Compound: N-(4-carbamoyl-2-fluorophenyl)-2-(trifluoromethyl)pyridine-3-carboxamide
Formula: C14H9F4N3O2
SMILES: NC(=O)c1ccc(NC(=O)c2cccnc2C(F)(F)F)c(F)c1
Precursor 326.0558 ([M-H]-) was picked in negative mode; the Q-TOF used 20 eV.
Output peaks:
Moderate (5-30%) | 146.022
Major (above 30% of base peak) | 179.026,306.049,326.055
